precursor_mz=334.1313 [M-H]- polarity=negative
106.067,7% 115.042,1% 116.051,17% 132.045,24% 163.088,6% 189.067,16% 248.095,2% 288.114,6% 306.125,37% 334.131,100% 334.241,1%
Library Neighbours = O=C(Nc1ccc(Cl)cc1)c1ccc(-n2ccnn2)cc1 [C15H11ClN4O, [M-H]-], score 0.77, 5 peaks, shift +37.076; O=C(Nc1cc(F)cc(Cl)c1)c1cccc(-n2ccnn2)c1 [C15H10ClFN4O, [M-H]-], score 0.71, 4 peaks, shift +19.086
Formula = C18H17N5O2
Fragments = 189.067 C10H9N2O2-; 132.045 C8H6NO-; 116.051 C8H6N-
Smiles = CNC(=O)c1ccc(NC(=O)c2cccc(-n3ccnn3)c2)c(C)c1
Instrument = Bruker timsTOF Pro 2
Collision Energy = stepped 20/40/60 eV
Ccs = 187.9
